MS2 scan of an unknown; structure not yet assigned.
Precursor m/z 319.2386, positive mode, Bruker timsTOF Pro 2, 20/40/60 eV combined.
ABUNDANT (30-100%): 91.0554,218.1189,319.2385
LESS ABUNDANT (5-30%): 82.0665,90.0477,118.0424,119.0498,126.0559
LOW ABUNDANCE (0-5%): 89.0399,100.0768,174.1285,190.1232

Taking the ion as [M+H]+, the neutral mass is 319.2386 - 1.0073 = 318.2313 Da.
How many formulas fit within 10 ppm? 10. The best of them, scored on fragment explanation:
C12H30N8S -0.3 ppm, 54%
C19H30N2O2 +1.9 ppm, 100%
C14H31ClN6 +4.6 ppm, 69%
C12H27FN8O +6.7 ppm, 93%
C17H29F3N2 +9.6 ppm, 54%
Fragment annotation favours C19H30N2O2, with a +1.9 ppm error and RDBE of 6.
How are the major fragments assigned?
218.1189 C13H16NO2+, loss of C6H15N
190.1232 C12H16NO+, loss of C7H15NO
126.0559 C6H8NO2+, loss of C13H23N
119.0498 C8H7O+, loss of C11H24N2O
118.0424 C8H6O+, loss of C11H25N2O
100.0768 C5H10NO+, loss of C14H21NO
91.0554 C7H7+, loss of C12H24N2O2; benzyl/tropylium
90.0477 C7H6+, loss of C12H25N2O2
82.0665 C5H8N+, loss of C14H23NO2
Cleaved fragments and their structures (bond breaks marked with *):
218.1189 *Cc1ccc(C(=O)N2CCCC2CO*)cc1
126.0559 *OCC1CCCN1C(*)=O
119.0498 *Cc1ccc(C(*)=O)cc1
118.0424 *Cc1ccc(C(*)=O)cc1
Verdict: ({4-[(2S)-2-[(tert-butoxy)methyl]pyrrolidine-1-carbonyl]phenyl}methyl)dimethylamine, formula C19H30N2O2, SMILES CN(C)Cc1ccc(C(=O)N2CCCC2COC(C)(C)C)cc1.
